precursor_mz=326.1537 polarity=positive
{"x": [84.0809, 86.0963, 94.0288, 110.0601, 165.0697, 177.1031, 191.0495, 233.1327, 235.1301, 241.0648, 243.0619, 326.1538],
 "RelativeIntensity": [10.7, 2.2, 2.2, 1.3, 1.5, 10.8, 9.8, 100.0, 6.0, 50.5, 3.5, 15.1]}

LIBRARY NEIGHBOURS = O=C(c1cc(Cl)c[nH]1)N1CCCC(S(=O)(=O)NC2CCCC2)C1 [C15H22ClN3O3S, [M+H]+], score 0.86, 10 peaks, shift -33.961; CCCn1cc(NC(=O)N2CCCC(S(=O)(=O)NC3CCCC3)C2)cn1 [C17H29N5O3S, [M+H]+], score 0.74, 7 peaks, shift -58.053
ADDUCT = [M+H]+
CANDIDATE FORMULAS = C15H23N3O3S (+1.3 ppm), C12H24FN3O4S (-2.3 ppm), C13H20FN7S (-6.4 ppm), C15H26ClF2NS (+6.7 ppm); 37 CHNOPSFCl formulas within 10 ppm
FORMULA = C15H23N3O3S
FRAGMENTS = 241.0648 C10H13N2O3S+; 233.1327 C10H21N2O2S+; 177.1031 C10H13N2O+
NAME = N-cyclopentyl-1-(1H-pyrrole-2-carbonyl)piperidine-3-sulfonamide
SMILES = O=C(c1ccc[nH]1)N1CCCC(S(=O)(=O)NC2CCCC2)C1
INSTRUMENT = Bruker timsTOF Pro 2
COLLISION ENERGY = 20 eV
CCS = 173.8
